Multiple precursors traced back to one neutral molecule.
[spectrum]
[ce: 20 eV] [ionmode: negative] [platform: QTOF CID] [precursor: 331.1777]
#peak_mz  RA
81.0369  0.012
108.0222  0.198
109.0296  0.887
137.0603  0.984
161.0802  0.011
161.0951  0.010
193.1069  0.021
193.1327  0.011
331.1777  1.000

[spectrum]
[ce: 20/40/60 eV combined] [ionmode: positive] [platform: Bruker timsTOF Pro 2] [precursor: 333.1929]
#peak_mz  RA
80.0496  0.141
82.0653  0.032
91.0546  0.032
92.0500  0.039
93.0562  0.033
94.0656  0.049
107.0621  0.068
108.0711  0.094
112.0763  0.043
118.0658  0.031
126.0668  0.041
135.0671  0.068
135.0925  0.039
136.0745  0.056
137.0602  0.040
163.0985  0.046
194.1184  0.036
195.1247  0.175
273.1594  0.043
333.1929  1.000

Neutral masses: 332.1850 from 331.1777 as [M-H]-; 332.1856 from 333.1929 as [M+H]+.
formula: C17H24N4O3
fragments: from the [M+H]+ precursor, 195.1247 C9H15N4O+; 135.0671 C6H7N4+; 107.0621 C6H7N2+; 94.0656 C6H8N+; 80.0496 C5H6N+
smiles: CCOc1ccccc1OCCN1CC(OC)C(c2c[nH]nn2)C1
